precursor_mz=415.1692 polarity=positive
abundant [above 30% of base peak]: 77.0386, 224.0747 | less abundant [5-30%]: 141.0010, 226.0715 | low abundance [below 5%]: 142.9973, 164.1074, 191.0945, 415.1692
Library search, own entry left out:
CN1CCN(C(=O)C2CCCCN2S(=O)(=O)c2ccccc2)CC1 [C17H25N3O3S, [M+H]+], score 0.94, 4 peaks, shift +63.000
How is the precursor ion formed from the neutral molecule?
[M+H]+
Which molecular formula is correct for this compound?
C22H26N2O4S
Assign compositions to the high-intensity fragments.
224.0747 C11H14NO2S+; 141.0010 C6H5O2S+; 77.0386 C6H5+
What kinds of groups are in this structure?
amide, methoxy, sulfonamide, benzene ring, piperidine
Name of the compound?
1-[1-(benzenesulfonyl)piperidine-2-carbonyl]-6-methoxy-1,2,3,4-tetrahydroquinoline
Structure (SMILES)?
COc1ccc2c(c1)CCCN2C(=O)C1CCCCN1S(=O)(=O)c1ccccc1
Which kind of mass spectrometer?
Bruker timsTOF Pro 2
CE:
stepped 20/40/60 eV
Collision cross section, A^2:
191.5
